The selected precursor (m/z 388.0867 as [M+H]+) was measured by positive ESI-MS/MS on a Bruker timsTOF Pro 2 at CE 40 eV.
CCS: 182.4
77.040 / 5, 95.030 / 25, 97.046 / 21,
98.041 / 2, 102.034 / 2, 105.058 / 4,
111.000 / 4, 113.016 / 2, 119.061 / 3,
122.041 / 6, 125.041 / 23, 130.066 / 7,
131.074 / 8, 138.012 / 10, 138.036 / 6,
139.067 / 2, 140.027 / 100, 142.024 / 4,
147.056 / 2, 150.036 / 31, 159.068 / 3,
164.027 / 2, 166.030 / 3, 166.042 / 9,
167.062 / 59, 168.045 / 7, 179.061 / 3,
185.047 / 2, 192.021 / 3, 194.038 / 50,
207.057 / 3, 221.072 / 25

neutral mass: 387.0786
formula: C19H15ClFN3O3
precursor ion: C19H16ClFN3O3+
rdbe: 13
smiles: O=C1CC(c2nc(COc3cccc(F)c3)no2)CN1c1ccc(Cl)cc1
name: 1-(4-chlorophenyl)-4-{3-[(3-fluorophenoxy)methyl]-1,2,4-oxadiazol-5-yl}pyrrolidin-2-one
